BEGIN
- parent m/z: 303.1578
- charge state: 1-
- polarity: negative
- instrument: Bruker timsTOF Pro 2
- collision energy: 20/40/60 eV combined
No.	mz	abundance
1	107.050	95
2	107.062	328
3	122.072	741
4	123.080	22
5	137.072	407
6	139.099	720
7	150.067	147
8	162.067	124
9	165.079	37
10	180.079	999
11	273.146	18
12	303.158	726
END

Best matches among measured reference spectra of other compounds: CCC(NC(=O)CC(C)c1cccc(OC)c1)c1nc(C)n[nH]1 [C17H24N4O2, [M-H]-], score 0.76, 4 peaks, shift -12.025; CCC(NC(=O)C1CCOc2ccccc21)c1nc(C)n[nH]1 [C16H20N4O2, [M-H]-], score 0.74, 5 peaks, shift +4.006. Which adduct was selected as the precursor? [M-H]-. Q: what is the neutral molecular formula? C14H20N6O2. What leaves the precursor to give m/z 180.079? C6H9N3. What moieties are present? amide; pyrazole. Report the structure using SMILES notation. CCc1nc(C(C)NC(=O)c2c[nH]nc2C2CCOC2)n[nH]1.
